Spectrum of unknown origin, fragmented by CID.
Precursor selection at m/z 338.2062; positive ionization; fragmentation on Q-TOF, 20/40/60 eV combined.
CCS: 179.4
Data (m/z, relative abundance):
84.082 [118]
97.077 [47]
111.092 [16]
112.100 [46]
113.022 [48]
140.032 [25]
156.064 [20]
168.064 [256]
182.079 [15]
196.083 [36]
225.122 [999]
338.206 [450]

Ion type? [M+H]+. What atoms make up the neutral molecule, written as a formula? C15H26F3N3O2. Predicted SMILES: CC(C(=O)N1CCCCC1)N1CCN(CC(O)C(F)(F)F)CC1.
